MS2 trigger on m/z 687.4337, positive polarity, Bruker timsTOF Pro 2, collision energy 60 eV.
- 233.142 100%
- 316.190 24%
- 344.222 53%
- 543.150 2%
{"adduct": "[2M+H]+", "formula": "C17H25N7O", "name": "N,4,5-trimethyl-6-[(3R)-3-{[(1-methyl-1H-pyrazol-3-yl)methyl]amino}pyrrolidin-1-yl]pyrimidine-2-carboxamide", "smiles": "CNC(=O)c1nc(C)c(C)c(N2CCC(NCc3ccn(C)n3)C2)n1"}
